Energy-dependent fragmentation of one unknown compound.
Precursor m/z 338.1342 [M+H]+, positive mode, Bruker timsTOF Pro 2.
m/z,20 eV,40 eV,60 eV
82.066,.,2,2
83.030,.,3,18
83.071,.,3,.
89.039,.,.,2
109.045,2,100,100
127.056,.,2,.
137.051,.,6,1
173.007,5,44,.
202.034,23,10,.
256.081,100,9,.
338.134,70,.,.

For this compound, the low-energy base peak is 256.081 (C12H15FNO2S+) and the high-energy base peak is 109.045 (C7H6F+).
Peak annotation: 256.081 C12H15FNO2S+; 202.034 C8H9FNO2S+; 173.007 C7H6FO2S+; 109.045 C7H6F+. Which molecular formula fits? C16H20FN3O2S. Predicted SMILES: Cc1cc(F)cc(S(=O)(=O)N2CCCC(n3cc(C)cn3)C2)c1.
